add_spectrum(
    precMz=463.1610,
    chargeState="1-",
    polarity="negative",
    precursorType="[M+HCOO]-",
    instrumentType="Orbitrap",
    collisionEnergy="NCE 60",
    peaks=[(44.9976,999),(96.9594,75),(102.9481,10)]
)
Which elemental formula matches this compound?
C22H26O8
Assigned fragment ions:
44.9976 CHO2-
Compound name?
Picropodophyllol
Resolved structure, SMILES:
COc1cc(C2c3cc4c(cc3C(O)C(CO)C2CO)OCO4)cc(OC)c1OC
